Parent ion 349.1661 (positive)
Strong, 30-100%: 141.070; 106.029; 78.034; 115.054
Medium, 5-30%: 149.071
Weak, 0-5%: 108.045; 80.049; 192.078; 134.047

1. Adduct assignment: [M+H]+
2. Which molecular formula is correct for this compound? C20H20N4O2
3. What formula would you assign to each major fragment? 141.070 C11H9+; 106.029 C6H4NO+; 78.034 C5H4N+
4. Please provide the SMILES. O=C(NCCNC(=O)c1cccnc1)NCc1ccc2ccccc2c1
5. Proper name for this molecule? N-[2-({[(naphthalen-2-yl)methyl]carbamoyl}amino)ethyl]pyridine-3-carboxamide
6. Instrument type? Bruker timsTOF Pro 2
7. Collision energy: 60 eV
8. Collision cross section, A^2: 174.5
